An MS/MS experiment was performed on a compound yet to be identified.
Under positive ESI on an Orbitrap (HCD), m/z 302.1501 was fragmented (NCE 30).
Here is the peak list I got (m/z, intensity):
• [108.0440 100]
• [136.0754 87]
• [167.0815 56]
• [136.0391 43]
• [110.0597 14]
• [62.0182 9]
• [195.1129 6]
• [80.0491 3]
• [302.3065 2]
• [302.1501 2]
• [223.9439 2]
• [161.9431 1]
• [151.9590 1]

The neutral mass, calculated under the [M+H]+ assumption, is 302.1501 - 1.0073 = 301.1428 Da.
16 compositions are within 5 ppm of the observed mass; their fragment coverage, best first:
C16H19N3O3 +0.6 ppm, 96%
C13H20FN3O4 -3.2 ppm, 96%
C11H20ClN7O +3.4 ppm, 96%
C10H20N7O2P +4.0 ppm, 96%
C9H19N9OS -1.7 ppm, 85%
Fragment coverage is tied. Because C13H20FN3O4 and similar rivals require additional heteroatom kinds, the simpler C16H19N3O3 is chosen (+0.6 ppm; RDBE 9).
MS2 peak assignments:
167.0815 C8H11N2O2+, loss of C8H9NO
136.0754 C8H10NO+, loss of C8H10N2O2
136.0391 C7H6NO2+, loss of C9H14N2O
110.0597 C6H8NO+, loss of C10H12N2O2
108.0440 C6H6NO+, loss of C10H14N2O2
Matched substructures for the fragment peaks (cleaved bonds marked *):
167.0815 *N(C)C(=O)c1ccc(OC)nc1
136.0754 *Cc1cccnc1OCC
136.0391 *C(=O)c1ccc(OC)nc1
110.0597 *c1ccc(OC)nc1
Confirmed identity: N-[(2-ETHOXYPYRIDIN-3-YL)METHYL]-6-METHOXY-N-METHYLPYRIDINE-3-CARBOXAMIDE, C16H19N3O3, CCOc1ncccc1CN(C)C(=O)c1ccc(OC)nc1
Isomeric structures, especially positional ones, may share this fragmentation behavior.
